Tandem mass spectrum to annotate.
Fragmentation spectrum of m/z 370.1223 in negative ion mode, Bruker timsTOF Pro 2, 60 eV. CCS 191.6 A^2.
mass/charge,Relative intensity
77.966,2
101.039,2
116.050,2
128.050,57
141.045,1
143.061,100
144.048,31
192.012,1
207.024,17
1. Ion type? [M-H]-
2. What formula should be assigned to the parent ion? C19H20N3O3S-
3. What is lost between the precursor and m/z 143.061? C10H13NO3S
4. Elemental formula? C19H21N3O3S
5. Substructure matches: aniline nitrogen, sulfonamide, benzene ring, pyridine
6. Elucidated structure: Cc1c(C2CCCCC2)noc1NS(=O)(=O)c1cccc2cnccc12
